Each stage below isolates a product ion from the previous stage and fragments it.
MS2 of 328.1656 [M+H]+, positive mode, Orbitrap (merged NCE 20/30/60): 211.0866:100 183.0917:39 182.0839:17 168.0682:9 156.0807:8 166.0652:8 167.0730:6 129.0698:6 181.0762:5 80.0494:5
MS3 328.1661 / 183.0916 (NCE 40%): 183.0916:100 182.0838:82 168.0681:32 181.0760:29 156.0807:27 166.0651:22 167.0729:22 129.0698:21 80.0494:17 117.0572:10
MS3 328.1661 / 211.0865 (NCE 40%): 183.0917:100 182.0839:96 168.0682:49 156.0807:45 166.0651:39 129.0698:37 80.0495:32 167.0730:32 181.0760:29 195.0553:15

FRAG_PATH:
C18H22N3O3+, minus C6H11NO3 gives C12H11N2+
C18H22N3O3+, minus C5H11NO2 gives C13H11N2O+
Q: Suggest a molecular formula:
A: C18H21N3O3
Q: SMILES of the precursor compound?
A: O=C(NCC1COCCO1)c1cnn(-c2ccccc2)c1C1CC1
